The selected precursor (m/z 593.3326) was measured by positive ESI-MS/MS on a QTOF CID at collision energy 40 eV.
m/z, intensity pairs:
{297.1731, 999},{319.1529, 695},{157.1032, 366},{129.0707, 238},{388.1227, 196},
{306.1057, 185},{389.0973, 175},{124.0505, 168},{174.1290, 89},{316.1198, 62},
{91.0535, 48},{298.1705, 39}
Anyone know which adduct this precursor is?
[2M+H]+
Q: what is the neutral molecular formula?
C17H20N4O
Motif-indicating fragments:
91.0535 = benzyl/tropylium
Ring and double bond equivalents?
10
Key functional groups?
urea; benzene ring; pyrazole
Structure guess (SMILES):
Cn1cc(NC(=O)N2CC3(CCC3)C2c2ccccc2)cn1
